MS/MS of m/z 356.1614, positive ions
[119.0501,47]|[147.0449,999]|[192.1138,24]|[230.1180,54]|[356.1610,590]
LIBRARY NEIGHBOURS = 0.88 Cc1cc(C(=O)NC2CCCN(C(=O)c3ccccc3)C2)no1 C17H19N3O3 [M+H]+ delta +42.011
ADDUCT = [M+H]+
NEUTRAL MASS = 355.1532
CANDIDATE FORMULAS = C14H24F3N3O2S (0.0 ppm), C19H21N3O4 (+2.6 ppm), C15H27ClFNO5 (-5.8 ppm), C10H20F3N9S (+7.5 ppm), C24H21NO2 (-8.7 ppm); 57 CHNOPSFCl formulas within 10 ppm
FORMULA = C19H21N3O4
PRECURSOR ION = C19H22N3O4+
FRAGMENTS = 230.1180 C14H16NO2+; 147.0449 C9H7O2+; 119.0501 C8H7O+
SMILES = Cc1cc(C(=O)NC2CCN(C(=O)c3ccc4c(c3)COC4)CC2)no1
INSTRUMENT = Bruker timsTOF Pro 2
COLLISION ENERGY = 20 eV
CCS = 192.9
